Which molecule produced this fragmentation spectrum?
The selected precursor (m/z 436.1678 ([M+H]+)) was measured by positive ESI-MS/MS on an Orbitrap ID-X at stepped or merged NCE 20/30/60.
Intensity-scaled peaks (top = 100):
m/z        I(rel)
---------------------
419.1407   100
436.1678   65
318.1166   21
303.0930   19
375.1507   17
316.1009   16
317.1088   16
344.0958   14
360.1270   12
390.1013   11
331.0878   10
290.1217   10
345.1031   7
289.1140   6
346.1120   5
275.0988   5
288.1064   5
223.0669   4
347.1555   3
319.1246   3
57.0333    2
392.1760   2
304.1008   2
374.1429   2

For [M+H]+ the neutral molecule weighs 436.1678 - 1.0073 = 435.1605.
Against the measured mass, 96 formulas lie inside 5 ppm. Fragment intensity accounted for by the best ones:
C18H27ClF5NO3 +1.3 ppm, 71%
C25H26NO4P +1.3 ppm, 92%
C17H27F5NO4P +1.7 ppm, 87%
C15H33NO9S2 +2.0 ppm, 92%
C24H22FN3O4 +2.5 ppm, 97%
Of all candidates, C24H22FN3O4 explains the product ions best (+2.5 ppm, RDBE 15).
Peak-by-peak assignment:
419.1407 C24H20FN2O4+, loss of ammonia (H3N)
390.1013 C22H15FN2O4+, loss of C2H8N
375.1507 C23H20FN2O2+, loss of CH3NO2
360.1270 C22H17FN2O2+, loss of C2H6NO2
344.0958 C21H13FN2O2+, loss of C3H10NO2
318.1166 C20H15FN2O+, loss of C4H8NO3
317.1088 C20H14FN2O+, loss of C4H9NO3
316.1009 C20H13FN2O+, loss of C4H10NO3
303.0930 C19H12FN2O+, loss of C5H11NO3
We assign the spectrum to Exatecan, formula C24H22FN3O4, SMILES CCC1(O)C(=O)OCc2c1cc1n(c2=O)Cc2c-1nc1cc(F)c(C)c3c1c2C(N)CC3.
Likely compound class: Alkaloids and derivatives > Camptothecins
